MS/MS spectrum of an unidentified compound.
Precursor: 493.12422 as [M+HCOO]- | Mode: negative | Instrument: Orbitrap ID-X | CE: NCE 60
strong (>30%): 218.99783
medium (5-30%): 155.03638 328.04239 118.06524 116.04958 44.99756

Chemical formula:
C25H21FN2O3S
In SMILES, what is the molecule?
O=C(CS(=O)(=O)c1cn(Cc2ccc(F)cc2)c2ccccc12)N1CCc2ccccc21
